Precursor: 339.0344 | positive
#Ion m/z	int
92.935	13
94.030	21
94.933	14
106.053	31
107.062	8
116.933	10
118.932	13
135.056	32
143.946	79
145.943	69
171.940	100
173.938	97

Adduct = [M+H]+
Neutral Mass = 338.0266
Formula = C14H15BrN2O3
Rdbe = 8
Smiles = C(COc1ccccc1OC)NC(=O)c1cc(Br)c[nH]1
Instrument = Bruker timsTOF Pro 2
Collision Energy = 60 eV
Ccs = 170.5
